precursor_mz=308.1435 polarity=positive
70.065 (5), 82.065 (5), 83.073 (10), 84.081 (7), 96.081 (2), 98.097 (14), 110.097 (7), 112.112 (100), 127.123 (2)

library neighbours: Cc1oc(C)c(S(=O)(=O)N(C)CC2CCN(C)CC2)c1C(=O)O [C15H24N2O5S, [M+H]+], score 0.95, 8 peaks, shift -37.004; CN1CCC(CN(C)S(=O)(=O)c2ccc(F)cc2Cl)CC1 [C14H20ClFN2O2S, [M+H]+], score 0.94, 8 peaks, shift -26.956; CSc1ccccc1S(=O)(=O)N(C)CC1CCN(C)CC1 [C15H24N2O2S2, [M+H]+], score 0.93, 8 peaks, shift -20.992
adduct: [M+H]+
candidate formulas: C15H21N3O2S (+2.5 ppm), C13H26NO3PS (-2.9 ppm), C10H21F4N3OS (+6.8 ppm), C9H21ClF3N5O (-8.0 ppm); 31 CHNOPSFCl formulas within 10 ppm
formula: C15H21N3O2S
rdbe: 7
smiles: CN1CCC(CN(C)S(=O)(=O)c2cccc(C#N)c2)CC1
instrument: Bruker timsTOF Pro 2
collision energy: 40 eV
ccs: 173.4
